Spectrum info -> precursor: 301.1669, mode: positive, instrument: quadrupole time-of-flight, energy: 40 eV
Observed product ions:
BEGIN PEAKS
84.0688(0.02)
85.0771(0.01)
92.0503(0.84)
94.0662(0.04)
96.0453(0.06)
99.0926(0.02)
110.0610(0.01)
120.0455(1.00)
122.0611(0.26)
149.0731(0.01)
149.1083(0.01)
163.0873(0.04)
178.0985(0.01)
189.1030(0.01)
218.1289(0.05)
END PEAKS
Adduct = [M+H]+
Formula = C16H20N4O2
Smiles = c1cnc(C)c(C(=O)N2CCN(Cc3cc(C)no3)CC2)c1
